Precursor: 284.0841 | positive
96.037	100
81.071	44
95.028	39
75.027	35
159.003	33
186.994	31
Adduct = [M+H-H2O]+
Candidate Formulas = C14H17ClFNO3 (-2.4 ppm), C9H14F3N3O5 (-3.9 ppm), C15H15ClF3N (+9.6 ppm); 47 CHNOPSFCl formulas within 10 ppm
Formula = C14H17ClFNO3
Fragments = 96.037 C6H5F+; 95.028 C6H4F+; 81.071 C6H9+
Groups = amide; alcohol; methoxy; benzene ring; aryl fluoride; aryl chloride
Smiles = O(C)c1cc(Cl)c(F)c(C(=O)NCC2CCCC2O)c1
Instrument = Bruker timsTOF Pro 2
Collision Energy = 60 eV
Ccs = 162.2
